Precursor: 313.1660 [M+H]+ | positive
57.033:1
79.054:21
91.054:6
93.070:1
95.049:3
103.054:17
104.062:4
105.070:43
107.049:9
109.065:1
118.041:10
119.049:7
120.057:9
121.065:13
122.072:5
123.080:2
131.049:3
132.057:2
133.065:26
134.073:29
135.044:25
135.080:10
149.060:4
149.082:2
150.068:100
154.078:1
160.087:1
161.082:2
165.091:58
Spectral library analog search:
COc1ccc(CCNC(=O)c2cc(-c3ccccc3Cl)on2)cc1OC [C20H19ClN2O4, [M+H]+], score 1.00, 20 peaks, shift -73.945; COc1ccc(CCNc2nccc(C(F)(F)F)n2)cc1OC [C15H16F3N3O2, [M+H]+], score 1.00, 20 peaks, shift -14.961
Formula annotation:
C17H20N4O2
Q: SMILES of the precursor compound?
COc1ccc(CCNc2nccn3nc(C)cc23)cc1OC
Name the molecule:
N-[2-(3,4-dimethoxyphenyl)ethyl]-2-methylpyrazolo[1,5-a]pyrazin-4-amine
Instrument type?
Orbitrap ID-X
Collision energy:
NCE 60%
